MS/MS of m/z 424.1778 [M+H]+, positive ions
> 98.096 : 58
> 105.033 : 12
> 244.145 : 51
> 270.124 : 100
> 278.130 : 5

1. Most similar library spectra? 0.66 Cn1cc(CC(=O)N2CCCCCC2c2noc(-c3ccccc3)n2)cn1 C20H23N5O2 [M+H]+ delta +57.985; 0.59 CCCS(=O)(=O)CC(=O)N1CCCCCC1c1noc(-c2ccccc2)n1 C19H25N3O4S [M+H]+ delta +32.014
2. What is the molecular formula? C22H22FN5O3
3. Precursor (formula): C22H23FN5O3+
4. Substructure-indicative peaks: 105.033 = benzoyl
5. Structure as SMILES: NC(=O)c1cc(NC(=O)N2CCCCCC2c2noc(-c3ccccc3)n2)ccc1F
6. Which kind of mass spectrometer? Orbitrap ID-X
7. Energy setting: 20% (normalized)
